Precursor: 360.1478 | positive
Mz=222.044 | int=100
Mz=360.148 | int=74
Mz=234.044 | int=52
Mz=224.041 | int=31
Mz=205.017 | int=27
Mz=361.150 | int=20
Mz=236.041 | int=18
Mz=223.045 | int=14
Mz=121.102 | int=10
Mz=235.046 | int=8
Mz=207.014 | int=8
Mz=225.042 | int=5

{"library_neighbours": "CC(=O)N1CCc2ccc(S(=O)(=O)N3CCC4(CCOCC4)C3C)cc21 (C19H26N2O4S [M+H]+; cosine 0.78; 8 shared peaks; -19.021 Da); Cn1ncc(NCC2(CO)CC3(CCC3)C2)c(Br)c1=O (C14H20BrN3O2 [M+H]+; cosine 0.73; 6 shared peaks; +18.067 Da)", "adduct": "[M+H]+", "neutral_mass": "359.1401", "candidate_formulas": "C12H22ClN9S (-0.6 ppm), C19H22ClN3O2 (+1.3 ppm), C15H20F3N5S (+3.8 ppm), C14H22ClF4N3O (+4.9 ppm), C11H27Cl2N7S (-5.7 ppm); 69 CHNOPSFCl formulas within 10 ppm", "formula": "C19H22ClN3O2", "precursor_ion": "C19H23ClN3O2+", "fragments": "234.044 C11H9ClN3O+; 222.044 C10H9ClN3O+; 205.017 C10H6ClN2O+", "smiles": "O=C(c1cn(-c2cccc(Cl)c2)cn1)N1CCC12CCC(CO)CC2", "instrument": "Bruker timsTOF Pro 2", "collision_energy": "20 eV", "ccs": "192.4"}
